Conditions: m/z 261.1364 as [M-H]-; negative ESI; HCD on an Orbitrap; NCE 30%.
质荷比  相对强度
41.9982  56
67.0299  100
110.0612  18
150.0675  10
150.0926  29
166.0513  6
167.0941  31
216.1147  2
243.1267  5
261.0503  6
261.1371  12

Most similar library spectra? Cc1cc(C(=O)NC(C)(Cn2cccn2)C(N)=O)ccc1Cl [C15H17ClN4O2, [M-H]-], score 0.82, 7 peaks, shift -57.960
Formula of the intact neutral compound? C13H18N4O2
Write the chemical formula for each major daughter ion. 243.1267 C13H15N4O-; 167.0941 C7H11N4O-; 150.0926 C9H12NO-; 150.0675 C7H8N3O-; 110.0612 C6H8NO-; 67.0299 C3H3N2-; 41.9982 CNO-
Best-matching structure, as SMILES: CC(Cn1cccn1)(NC(=O)C1CC=CC1)C(N)=O
